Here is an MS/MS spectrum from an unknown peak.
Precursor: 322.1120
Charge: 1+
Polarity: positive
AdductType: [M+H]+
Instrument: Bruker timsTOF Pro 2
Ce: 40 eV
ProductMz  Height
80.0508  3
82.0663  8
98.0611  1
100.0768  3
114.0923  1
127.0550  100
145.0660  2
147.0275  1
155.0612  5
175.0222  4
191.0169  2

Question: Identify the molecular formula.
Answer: C16H19NO4S
Question: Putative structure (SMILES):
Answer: COC1CC(CO)N(S(=O)(=O)c2ccc3ccccc3c2)C1
